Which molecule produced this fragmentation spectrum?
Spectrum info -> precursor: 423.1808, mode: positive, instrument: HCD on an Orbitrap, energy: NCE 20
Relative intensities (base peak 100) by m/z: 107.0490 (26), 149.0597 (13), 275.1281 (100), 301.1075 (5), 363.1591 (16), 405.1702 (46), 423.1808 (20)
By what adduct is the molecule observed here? [M+H]+. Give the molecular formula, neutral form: C25H26O6. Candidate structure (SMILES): CC1Oc2c(c(O)c3c(c2C(CC(=O)O)c2ccccc2)OC(C)(C)C=C3)C(=O)C1C. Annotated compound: 3-[(7S,8S)-5-hydroxy-2,2,7,8-tetramethyl-6-oxo-7,8-dihydropyrano[3,2-g]chromen-10-yl]-3-phenylpropanoic acid. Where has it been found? Calophyllum polyanthum, Calophyllum membranaceum, Calophyllum chapelieri, Calophyllum calaba, among others.
